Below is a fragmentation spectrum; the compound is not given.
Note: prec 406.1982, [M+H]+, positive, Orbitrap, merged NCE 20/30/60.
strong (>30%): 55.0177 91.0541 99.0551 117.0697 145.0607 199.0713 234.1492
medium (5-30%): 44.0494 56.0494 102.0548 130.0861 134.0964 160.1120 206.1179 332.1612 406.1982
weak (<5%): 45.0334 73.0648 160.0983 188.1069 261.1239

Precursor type [M+H]+; M(neutral) = 406.1982 - 1.0073 = 405.1909 Da.
5 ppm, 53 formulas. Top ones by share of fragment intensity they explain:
C17H28FN3O7 -0.5 ppm, 99%
C13H27N9O4S +0.6 ppm, 100%
C20H27N3O6 +2.3 ppm, 100%
Tie-break: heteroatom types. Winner C20H27N3O6 (+2.3 ppm, RDBE 9); runner-up C13H27N9O4S needs more element kinds.
The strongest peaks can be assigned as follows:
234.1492 C14H20NO2+, loss of C6H8N2O4
199.0713 C8H11N2O4+, loss of C12H17NO2
145.0607 C5H9N2O3+, loss of C15H19NO3
117.0697 C9H9+, loss of C11H19N3O6
99.0551 C4H7N2O+, loss of C16H21NO5
91.0541 C7H7+, loss of C13H21N3O6; benzyl/tropylium
55.0177 C3H3O+, loss of C17H25N3O5
What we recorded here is imidapril, with formula C20H27N3O6 and SMILES c1cccc(CCC(NC(C)C(=O)N2C(=O)N(C)CC2C(=O)O)C(=O)OCC)c1.
